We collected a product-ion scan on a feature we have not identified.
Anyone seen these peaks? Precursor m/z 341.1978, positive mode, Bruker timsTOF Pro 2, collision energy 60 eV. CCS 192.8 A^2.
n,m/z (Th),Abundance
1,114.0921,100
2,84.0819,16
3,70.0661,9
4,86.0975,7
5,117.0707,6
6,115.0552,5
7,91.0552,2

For [M+H]+ the neutral molecule weighs 341.1978 - 1.0073 = 340.1905.
Tolerance 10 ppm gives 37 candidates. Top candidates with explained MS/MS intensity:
C16H25FN4O3 -1.6 ppm, 100%
C19H24N4O2 +1.8 ppm, 100%
C9H22F2N10O2 +2.9 ppm, 100%
Parsimony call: C19H24N4O2 (+1.8 ppm, RDBE 10) beats C16H25FN4O3, which covers the fragments equally but needs more heteroatom kinds.
Explained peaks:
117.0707 C9H9+, loss of C10H16N4O2
115.0552 C9H7+, loss of C10H18N4O2
114.0921 C6H12NO+, loss of C13H13N3O
86.0975 C5H12N+, loss of C14H13N3O2
84.0819 C5H10N+, loss of C14H15N3O2
70.0661 C4H8N+, loss of C15H17N3O2
Q: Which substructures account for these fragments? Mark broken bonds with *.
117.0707 *C1(c2ccccc2)CC1
115.0552 *C1(c2ccccc2)CC1
114.0921 *CCN1CCOCC1
These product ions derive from c1nn(CCN2CCOCC2)cc1NC(=O)C1(c2ccccc2)CC1, molecular formula C19H24N4O2.
